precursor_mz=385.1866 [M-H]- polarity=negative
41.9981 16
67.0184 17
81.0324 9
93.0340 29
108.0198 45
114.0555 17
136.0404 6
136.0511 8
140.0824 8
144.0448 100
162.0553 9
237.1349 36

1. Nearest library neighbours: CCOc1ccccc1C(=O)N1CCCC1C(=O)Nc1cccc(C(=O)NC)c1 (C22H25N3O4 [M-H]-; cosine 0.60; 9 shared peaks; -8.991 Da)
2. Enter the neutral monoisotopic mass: 386.1954
3. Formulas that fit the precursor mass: C18H28F2N4OS (-3.4 ppm), C12H27FN6O7 (+3.5 ppm), C18H34ClF2O2P (-3.7 ppm), C20H26N4O4 (-4.0 ppm), C13H26ClF3N8 (+4.6 ppm); 38 CHNOPSFCl formulas within 5 ppm
4. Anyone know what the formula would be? C20H26N4O4
5. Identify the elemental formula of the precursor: C20H25N4O4-
6. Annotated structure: C1(C(=O)Nc2cnn(CCOC)c2)CCCN1C(=O)c1ccccc1OCC
7. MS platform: Orbitrap ID-X
8. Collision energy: NCE 60%
